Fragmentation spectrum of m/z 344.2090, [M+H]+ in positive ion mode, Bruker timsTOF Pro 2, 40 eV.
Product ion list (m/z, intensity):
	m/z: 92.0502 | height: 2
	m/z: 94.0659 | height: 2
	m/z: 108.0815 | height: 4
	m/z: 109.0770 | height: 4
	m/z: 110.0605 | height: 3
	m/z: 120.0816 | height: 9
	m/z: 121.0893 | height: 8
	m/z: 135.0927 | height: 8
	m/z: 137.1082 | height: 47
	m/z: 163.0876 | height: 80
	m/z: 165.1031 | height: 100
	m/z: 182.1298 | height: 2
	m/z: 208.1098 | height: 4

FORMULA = C18H25N5O2
SMILES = CCc1n[nH]c(=O)c(CNC(=O)NCc2cc(C)nc(C)c2)c1CC
